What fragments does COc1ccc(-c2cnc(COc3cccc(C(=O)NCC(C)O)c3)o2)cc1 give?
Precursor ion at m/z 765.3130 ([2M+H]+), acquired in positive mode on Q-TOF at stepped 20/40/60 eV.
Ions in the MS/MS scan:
strong (>30%): 188.071 383.161
medium (5-30%): 133.065 308.093 326.103 365.151
Ion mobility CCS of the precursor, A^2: 272.5
